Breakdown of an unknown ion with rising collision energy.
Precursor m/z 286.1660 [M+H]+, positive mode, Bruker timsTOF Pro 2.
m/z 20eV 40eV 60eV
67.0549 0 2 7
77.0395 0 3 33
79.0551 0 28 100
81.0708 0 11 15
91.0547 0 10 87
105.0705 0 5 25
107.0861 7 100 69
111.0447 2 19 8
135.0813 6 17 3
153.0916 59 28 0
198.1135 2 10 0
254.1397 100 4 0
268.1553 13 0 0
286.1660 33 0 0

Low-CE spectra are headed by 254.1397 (C13H20NO4+); high-CE spectra are headed by 79.0551 (C6H7+).
fragments	268.1553 C14H22NO4+; 254.1397 C13H20NO4+; 198.1135 C10H16NO3+; 153.0916 C9H13O2+; 135.0813 C9H11O+; 111.0447 C6H7O2+; 107.0861 C8H11+; 105.0705 C8H9+
formula	C14H23NO5
smiles	C(=O)(NCC(CO)OC)C12CCC(C(=O)O)(CC1)CC2
